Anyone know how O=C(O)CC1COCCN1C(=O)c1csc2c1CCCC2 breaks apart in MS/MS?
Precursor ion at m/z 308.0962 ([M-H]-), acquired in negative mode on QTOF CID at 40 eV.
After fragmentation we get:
206.0986[64], 178.0673[721], 163.0442[31], 151.0542[119], 137.0431[999] [C8H9S-],
96.0469[50] [C5H6NO-], 89.0396[114]
Collision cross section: 181.3
